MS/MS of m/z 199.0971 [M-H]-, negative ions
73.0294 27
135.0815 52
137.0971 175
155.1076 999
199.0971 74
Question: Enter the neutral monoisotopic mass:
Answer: 200.1049
Question: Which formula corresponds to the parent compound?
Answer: C10H16O4
Question: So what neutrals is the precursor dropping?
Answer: CO2 (carbon dioxide) to 155.1076
Question: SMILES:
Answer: CC(CC=CCC(C)C(=O)O)C(=O)O
Question: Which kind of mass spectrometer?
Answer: Orbitrap ID-X, MSn scans merged into one pseudo-MS2
Question: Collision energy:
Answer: NCE 20/30/40/60 merged
